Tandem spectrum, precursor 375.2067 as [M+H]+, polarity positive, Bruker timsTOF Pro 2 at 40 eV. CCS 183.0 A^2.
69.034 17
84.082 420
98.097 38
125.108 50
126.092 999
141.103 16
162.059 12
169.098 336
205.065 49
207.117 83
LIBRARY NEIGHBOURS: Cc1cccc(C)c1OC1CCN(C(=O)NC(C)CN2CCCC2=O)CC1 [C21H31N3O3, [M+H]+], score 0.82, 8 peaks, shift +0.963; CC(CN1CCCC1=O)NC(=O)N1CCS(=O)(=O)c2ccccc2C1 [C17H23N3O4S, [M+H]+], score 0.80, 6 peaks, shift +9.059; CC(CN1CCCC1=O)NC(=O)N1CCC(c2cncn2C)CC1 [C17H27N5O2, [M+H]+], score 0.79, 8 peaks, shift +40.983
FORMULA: C16H30N4O4S
PRECURSOR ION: C16H31N4O4S+
FRAGMENTS: 169.098 C8H13N2O2+, 126.092 C7H12NO+, 84.082 C5H10N+
RDBE: 4
SMILES: CCN(C1CCN(C(=O)NC(C)CN2CCCC2=O)CC1)S(C)(=O)=O
NAME: 4-(N-ethylmethanesulfonamido)-N-[1-(2-oxopyrrolidin-1-yl)propan-2-yl]piperidine-1-carboxamide
